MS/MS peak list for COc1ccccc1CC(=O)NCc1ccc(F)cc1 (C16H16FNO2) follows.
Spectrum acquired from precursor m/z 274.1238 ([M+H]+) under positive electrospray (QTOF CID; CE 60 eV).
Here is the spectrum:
83.030 [31]
89.039 [3]
91.055 [18]
109.045 [100] C7H6F+
